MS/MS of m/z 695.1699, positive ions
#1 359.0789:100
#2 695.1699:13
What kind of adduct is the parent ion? [2M+Na]+. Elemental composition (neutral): C14H16N4O4S. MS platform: Bruker timsTOF Pro 2. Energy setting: 20 eV. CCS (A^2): 254.7.
